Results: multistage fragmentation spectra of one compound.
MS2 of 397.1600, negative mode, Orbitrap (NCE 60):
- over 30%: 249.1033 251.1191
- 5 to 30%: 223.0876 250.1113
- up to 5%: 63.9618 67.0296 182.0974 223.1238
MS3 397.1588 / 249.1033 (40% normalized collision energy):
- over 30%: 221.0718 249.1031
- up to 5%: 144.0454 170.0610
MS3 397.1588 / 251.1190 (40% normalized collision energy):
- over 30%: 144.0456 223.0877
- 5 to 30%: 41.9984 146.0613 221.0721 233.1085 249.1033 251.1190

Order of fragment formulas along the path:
C22H25N2O3S-, minus C6H12O2S gives C16H13N2O-
C22H25N2O3S-, minus C6H10O2S gives C16H15N2O-
Ionized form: [M-H]-
Provide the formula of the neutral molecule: C22H26N2O3S
Putative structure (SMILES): O=C(c1ccccc1)N1CCCc2ccc(NS(=O)(=O)C3CCCCC3)cc21
